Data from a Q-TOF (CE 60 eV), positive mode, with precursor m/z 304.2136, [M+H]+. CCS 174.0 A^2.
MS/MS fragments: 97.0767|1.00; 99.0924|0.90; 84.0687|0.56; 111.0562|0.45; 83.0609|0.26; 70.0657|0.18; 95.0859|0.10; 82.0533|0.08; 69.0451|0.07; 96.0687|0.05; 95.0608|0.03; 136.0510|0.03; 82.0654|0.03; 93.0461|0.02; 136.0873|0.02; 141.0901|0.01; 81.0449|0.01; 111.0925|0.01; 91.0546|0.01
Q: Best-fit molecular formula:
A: C16H25N5O
Q: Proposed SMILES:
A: CN1CCN(C(=O)NCCC2=CCCC2)CC1c1ncc[nH]1
